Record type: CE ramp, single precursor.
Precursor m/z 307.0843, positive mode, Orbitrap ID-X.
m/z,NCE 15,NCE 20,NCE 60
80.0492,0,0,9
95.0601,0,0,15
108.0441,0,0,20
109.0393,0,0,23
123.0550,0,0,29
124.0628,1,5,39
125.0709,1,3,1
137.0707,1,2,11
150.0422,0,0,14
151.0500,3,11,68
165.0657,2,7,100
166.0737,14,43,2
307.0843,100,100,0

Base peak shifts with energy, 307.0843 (C15H16ClN2O3+) first, then 165.0657 (C8H9N2O2+) at the top of the ramp.
Question: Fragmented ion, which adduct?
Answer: [M+H]+
Question: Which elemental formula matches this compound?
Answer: C15H15ClN2O3
Question: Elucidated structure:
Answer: COc1ccc(NC(=O)COc2ccc(Cl)cc2C)cn1
